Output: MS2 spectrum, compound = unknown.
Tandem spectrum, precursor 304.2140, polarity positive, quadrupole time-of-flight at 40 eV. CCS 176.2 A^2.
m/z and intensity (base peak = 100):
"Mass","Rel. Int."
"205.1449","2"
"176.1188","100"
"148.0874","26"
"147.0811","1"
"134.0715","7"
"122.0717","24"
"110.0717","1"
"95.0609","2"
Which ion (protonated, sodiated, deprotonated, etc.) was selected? [M+H]+
Exact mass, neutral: 303.2059
Identify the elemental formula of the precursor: C16H26N5O+
Exercise: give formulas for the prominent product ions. 176.1188 C10H14N3+; 148.0874 C8H10N3+; 134.0715 C7H8N3+; 122.0717 C6H8N3+
Annotation, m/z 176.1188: C10H14N3+
Q: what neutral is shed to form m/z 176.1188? C6H12N2O
So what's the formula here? C16H25N5O
Count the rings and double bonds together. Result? 7
What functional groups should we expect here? amide; secondary amine; aniline nitrogen; piperidine
Translate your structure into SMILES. C1CC1CNC(=O)CNC1CCCN(c2ccc(C)nn2)C1
